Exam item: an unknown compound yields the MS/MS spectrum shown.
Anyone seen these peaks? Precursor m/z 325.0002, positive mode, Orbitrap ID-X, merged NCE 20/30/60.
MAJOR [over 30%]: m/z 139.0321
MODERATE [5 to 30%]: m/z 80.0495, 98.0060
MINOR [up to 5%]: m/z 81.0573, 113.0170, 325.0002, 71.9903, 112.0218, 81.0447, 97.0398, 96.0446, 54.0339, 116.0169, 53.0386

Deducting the [M+H]+ adduct from the precursor gives 325.0002 - 1.0073 = 323.9929 Da.
The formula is C13H13BrN2OS (-0.8 ppm, RDBE 8).
Fragments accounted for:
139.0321 C6H7N2S+, loss of C7H7BrO
113.0170 C4H5N2S+, loss of C9H9BrO
The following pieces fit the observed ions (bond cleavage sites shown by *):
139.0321 *CCSc1ncccn1
113.0170 *Sc1ncccn1
Match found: C13H13BrN2OS / Cc1cc(Br)ccc1OCCSc1ncccn1
